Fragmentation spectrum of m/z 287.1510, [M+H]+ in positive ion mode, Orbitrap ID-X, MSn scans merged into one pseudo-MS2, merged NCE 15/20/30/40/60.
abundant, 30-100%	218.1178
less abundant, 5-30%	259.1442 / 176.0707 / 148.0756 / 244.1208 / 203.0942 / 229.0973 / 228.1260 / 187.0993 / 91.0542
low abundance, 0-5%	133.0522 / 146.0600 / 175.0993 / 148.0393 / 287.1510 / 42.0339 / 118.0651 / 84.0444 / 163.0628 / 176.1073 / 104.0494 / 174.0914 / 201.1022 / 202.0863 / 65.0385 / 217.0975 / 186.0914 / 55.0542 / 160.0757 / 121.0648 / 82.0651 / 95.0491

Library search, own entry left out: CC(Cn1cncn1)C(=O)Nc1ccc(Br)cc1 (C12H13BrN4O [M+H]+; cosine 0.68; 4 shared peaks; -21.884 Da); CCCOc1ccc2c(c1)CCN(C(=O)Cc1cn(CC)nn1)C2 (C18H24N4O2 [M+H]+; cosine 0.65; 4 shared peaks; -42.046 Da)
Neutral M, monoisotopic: 286.1430
Which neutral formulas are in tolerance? C15H18N4O2 (+2.6 ppm), C15H26OS2 (+4.2 ppm), C12H22ClF3N2 (+4.8 ppm); 11 CHNOPSFCl formulas within 5 ppm
Formula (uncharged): C15H18N4O2
Which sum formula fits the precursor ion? C15H19N4O2+
Inferred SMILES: COc1ccc2c(c1)CCCCN2C(=O)c1cn(C)nn1
